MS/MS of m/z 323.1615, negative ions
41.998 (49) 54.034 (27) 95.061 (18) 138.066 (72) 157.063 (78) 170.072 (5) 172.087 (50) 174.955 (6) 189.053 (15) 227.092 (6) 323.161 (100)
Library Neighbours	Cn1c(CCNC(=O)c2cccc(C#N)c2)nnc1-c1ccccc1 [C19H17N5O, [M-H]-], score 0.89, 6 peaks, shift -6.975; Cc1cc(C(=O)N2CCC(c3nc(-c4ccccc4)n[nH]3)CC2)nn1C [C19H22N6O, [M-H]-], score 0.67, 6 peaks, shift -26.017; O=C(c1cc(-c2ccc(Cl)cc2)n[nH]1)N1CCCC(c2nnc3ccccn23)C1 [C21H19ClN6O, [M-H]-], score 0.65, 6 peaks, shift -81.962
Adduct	[M-H]-
Formula	C17H20N6O
Smiles	Cc1cc(C(=O)NCCc2nnc(-c3ccccc3)n2C)n(C)n1
Instrument	Orbitrap ID-X
Collision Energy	stepped or merged NCE 20/30/60
